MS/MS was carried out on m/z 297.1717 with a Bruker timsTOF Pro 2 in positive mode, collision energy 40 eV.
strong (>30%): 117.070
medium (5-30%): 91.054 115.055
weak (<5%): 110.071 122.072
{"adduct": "[M+H]+", "candidate_formulas": "C17H20N4O (+2.4 ppm), C17H28S2 (+4.0 ppm), C13H28O5S (-4.5 ppm); 21 CHNOPSFCl formulas within 10 ppm", "formula": "C17H20N4O", "fragments": "122.072 C6H8N3+; 117.070 C9H9+; 115.055 C9H7+; 91.054 C7H7+", "smiles": "C1CC1(C(=O)N(C)Cc1nnc2n1CCC2)c1ccccc1"}
